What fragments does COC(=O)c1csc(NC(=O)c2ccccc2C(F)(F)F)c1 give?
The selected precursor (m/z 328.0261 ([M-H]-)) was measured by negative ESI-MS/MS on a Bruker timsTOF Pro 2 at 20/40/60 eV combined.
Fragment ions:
| m/z | rel. int. |
|---|---|
| 328.026 | 999 |
| 145.027 | 580 |
| 308.020 | 115 |
| 181.992 | 58 |
| 95.992 | 37 |
| 148.021 | 29 |
| 138.973 | 28 |
| 155.005 | 26 |
| 288.013 | 21 |
